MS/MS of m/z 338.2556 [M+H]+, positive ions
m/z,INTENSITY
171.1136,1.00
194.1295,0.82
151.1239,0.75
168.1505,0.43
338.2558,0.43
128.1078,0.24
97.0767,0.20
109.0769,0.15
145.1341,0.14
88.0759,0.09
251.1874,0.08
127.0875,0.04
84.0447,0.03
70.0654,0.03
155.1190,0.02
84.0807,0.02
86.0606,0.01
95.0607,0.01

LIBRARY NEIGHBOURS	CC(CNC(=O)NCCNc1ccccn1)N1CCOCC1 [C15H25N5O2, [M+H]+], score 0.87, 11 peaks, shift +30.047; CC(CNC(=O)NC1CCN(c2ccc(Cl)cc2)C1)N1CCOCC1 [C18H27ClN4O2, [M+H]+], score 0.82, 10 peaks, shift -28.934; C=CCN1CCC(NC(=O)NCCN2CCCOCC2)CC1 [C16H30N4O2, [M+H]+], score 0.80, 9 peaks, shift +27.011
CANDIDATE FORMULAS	C17H31N5O2 (+1.6 ppm), C14H35N5O2S (-8.4 ppm), C15H30F3N5 (+8.9 ppm); 10 CHNOPSFCl formulas within 10 ppm
FORMULA	C17H31N5O2
PRECURSOR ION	C17H32N5O2+
GROUPS	tertiary amine, urea, morpholine, pyrazole
SMILES	Cc1cc(C)n(CC(C)CNC(=O)NCC(C)N2CCOCC2)n1
INSTRUMENT	Bruker timsTOF Pro 2
COLLISION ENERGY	20/40/60 eV combined
CCS	182.8
